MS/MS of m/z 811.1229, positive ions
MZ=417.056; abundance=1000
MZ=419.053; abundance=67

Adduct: [2M+Na]+
Formula: C17H18N2O5S2
Instrument: Bruker timsTOF Pro 2
Collision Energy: 20 eV
Ccs: 264.9
